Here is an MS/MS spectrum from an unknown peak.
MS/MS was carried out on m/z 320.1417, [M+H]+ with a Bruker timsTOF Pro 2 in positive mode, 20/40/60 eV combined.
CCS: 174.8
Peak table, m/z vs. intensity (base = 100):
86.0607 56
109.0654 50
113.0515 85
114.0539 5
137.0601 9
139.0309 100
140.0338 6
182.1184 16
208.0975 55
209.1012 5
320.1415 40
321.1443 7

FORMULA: C16H18FN3O3
GROUPS: urea; pyridine; morpholine; furan; aryl fluoride
SMILES: CCc1ccc(C2COCCN2C(=O)Nc2ccncc2F)o1
